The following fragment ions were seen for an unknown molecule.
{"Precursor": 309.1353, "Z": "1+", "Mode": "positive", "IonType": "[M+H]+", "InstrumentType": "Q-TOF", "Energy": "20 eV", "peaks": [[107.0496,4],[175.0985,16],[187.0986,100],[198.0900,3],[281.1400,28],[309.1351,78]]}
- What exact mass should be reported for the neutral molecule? 308.1273
- Identify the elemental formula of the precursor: C17H17N4O2+
- Which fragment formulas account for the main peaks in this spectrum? 281.1400 C16H17N4O+; 187.0986 C10H11N4+; 175.0985 C9H11N4+; 107.0496 C7H7O+
- m/z 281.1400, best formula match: C16H17N4O+
- What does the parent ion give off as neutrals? CO (carbon monoxide) to 281.1400
- Which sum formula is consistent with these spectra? C17H16N4O2
- How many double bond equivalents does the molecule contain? 12
- Can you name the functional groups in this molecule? amide; benzene ring
- Annotation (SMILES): Cn1cnnc1-c1ccccc1NC(=O)COc1ccccc1
